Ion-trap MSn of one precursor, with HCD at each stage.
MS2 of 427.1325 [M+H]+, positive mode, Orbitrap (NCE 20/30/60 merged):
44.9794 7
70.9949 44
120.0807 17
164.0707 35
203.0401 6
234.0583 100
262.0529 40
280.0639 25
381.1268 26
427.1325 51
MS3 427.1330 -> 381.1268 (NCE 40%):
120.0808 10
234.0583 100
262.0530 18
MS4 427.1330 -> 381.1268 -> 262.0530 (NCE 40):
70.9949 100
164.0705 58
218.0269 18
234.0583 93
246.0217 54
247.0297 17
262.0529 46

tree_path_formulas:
C22H23N2O5S+ -(CH2O2)-> C21H21N2O3S+ -(C8H9N)-> C13H12NO3S+
Molecular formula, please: C22H22N2O5S. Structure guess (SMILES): COc1ccc(-c2nc(CC(=O)NC(Cc3ccccc3)C(=O)O)cs2)cc1OC.
